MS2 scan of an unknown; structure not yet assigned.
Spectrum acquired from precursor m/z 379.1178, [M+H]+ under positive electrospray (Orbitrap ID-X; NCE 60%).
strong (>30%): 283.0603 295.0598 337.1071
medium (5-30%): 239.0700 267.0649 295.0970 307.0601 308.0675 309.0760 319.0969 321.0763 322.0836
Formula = C22H18O6
Name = Alpinumisoflavone acetate
Smiles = CC(=O)Oc1ccc(-c2coc3cc4c(c(O)c3c2=O)C=CC(C)(C)O4)cc1
